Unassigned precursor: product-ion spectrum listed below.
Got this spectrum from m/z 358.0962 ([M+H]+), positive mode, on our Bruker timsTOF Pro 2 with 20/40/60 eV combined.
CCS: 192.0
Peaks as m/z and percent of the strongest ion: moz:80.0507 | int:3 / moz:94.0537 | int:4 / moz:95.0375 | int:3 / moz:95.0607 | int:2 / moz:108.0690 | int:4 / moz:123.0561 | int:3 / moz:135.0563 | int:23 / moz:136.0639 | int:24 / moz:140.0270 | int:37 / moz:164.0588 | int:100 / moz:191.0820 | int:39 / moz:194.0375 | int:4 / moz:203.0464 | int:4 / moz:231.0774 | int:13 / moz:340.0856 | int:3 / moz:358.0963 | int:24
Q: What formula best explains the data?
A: C18H16ClN3O3
Q: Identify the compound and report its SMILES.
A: O=C1COc2cc(NC3CCN(c4ccc(Cl)cc4)C3=O)ccc2N1
Q: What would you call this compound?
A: 7-{[1-(4-chlorophenyl)-2-oxopyrrolidin-3-yl]amino}-3,4-dihydro-2H-1,4-benzoxazin-3-one
